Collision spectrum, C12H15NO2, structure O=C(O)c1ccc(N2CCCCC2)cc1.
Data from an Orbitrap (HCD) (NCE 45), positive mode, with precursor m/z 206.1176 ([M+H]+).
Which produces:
- 41.039 : 0.04 <C3H5+>
- 69.070 : 0.07 <C5H9+>
- 79.054 : 0.03 <C6H7+>
- 94.065 : 0.03 <C6H8N+>
- 106.065 : 0.07 <C7H8N+>
- 138.055 : 0.04 <C7H8NO2+>
- 150.055 : 1.00 <C8H8NO2+>
- 206.118 : 0.22 <C12H16NO2+>
